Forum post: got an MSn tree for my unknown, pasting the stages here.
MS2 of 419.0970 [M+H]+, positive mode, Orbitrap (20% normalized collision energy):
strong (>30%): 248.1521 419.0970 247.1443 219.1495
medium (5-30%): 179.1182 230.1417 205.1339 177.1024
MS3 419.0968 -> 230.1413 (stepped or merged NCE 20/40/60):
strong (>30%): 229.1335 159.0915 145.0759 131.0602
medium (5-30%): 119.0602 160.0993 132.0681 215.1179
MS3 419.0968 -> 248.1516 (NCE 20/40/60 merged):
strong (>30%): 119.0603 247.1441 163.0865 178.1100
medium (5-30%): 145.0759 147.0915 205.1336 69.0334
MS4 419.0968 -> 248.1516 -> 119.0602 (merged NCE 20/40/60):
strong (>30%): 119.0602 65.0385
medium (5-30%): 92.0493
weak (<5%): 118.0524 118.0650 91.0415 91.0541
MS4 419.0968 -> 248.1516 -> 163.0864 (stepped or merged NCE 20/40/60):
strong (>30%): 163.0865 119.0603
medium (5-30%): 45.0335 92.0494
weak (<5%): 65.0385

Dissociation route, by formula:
C20H24BrN2O3+ -(C6H6BrO2)-> C14H18N2O+
C20H24BrN2O3+ -(C6H4BrO)-> C14H20N2O2+ -(C7H13O2)-> C7H7N2+
C20H24BrN2O3+ -(C6H4BrO)-> C14H20N2O2+ -(C5H9O)-> C9H11N2O+
What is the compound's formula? C20H23BrN2O3. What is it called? 2-(4-bromophenoxy)-2-methyl-N-(2-morpholin-4-ylphenyl)propanamide. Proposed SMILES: CC(C)(Oc1ccc(Br)cc1)C(=O)Nc1ccccc1N1CCOCC1.
